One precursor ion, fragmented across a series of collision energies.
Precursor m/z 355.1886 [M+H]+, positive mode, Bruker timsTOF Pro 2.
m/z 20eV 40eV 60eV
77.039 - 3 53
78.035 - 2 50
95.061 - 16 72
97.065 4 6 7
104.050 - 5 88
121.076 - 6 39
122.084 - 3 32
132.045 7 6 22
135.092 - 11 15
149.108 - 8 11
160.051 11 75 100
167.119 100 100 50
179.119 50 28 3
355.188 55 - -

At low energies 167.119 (C9H15N2O+) dominates the spectrum; 160.051 (C8H6N3O+) does so at high energies.
Q: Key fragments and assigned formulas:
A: 179.119 C10H15N2O+; 167.119 C9H15N2O+; 160.051 C8H6N3O+; 149.108 C9H13N2+; 135.092 C8H11N2+; 132.045 C8H6NO+; 122.084 C7H10N2+; 121.076 C7H9N2+
Q: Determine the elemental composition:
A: C18H22N6O2
Q: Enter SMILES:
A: c1(C(=O)NCC2CCCOC2c2ccnn2C)ccc2nnn(C)c2c1
